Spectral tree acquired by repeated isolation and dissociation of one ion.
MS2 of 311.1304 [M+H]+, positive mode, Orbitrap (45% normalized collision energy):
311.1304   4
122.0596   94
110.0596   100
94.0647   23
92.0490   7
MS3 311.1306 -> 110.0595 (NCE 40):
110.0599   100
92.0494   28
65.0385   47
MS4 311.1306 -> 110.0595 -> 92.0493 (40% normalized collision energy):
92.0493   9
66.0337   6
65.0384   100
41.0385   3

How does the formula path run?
C17H16FN4O+ -(C11H8FN3)-> C6H8NO+ -(H2O)-> C6H6N+
FORMULA	C17H15FN4O
SMILES	COc1ncccc1CNc1ncnc(-c2ccccc2)c1F
